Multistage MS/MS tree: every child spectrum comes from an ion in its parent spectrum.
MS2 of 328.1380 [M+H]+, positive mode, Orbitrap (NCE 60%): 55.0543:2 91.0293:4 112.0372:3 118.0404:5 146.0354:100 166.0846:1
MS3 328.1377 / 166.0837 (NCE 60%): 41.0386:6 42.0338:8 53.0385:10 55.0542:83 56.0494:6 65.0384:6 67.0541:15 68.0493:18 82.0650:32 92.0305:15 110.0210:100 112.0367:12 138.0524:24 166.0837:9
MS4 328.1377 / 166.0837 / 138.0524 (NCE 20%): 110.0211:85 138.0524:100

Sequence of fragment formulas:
C14H17F3N5O+, minus C7H6N4O gives C7H11F3N+, minus C2H4 gives C5H7F3N+
Formula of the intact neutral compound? C14H16F3N5O. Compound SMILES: O=C(NC1CCN(CC(F)(F)F)CC1)c1cnn2ccncc12.
